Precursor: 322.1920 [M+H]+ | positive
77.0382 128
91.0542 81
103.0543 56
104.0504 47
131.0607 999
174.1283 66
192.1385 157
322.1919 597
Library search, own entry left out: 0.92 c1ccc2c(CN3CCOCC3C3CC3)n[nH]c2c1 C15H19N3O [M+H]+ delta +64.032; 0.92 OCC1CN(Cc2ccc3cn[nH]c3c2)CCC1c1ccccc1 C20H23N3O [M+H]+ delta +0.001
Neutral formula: C20H23N3O
Single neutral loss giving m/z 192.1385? C8H6N2
Telltale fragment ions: 91.0542 = benzyl/tropylium, 77.0382 = phenyl
Propose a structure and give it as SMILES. OCC1(c2ccccc2)CCCN(Cc2ccc3cn[nH]c3c2)C1
So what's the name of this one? {1-[(1H-indazol-6-yl)methyl]-3-phenylpiperidin-3-yl}methanol
Instrument: Bruker timsTOF Pro 2
Which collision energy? 20/40/60 eV combined
CCS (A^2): 177.3
